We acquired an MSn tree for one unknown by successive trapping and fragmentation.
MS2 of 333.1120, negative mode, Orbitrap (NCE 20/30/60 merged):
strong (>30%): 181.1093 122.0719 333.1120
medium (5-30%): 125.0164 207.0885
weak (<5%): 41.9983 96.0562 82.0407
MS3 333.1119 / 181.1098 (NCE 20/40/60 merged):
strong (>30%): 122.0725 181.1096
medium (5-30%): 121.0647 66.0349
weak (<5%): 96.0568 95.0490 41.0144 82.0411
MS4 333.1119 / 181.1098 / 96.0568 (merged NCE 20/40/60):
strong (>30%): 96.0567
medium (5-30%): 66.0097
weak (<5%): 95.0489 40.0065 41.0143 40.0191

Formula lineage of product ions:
C16H18ClN4O2-, minus C8H5ClO gives C8H13N4O-, minus C4H7NO gives C4H6N3-
{"adduct": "[M-H]-", "formula": "C16H19ClN4O2", "smiles": "Cc1nc(C2CCC(CNC(=O)Cc3ccccc3Cl)O2)n[nH]1"}
